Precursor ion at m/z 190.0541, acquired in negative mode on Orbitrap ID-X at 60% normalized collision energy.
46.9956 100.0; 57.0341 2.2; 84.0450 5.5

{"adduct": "[M-H]-", "neutral_mass": "191.0616", "candidate_formulas": "C7H13NO3S (-1.2 ppm), C5H7F2N5O (-2.6 ppm), C8H6FN5 (+3.4 ppm)", "formula": "C7H13NO3S", "precursor_ion": "C7H12NO3S-", "fragments": "84.0450 C4H6NO-; 46.9956 CH3S-", "class": "Carboxylic acids and derivatives / Amino acids, peptides, and analogues", "smiles": "CSCCC(NC(C)=O)C(=O)O", "name": "N-Acetyl-L-methionine"}
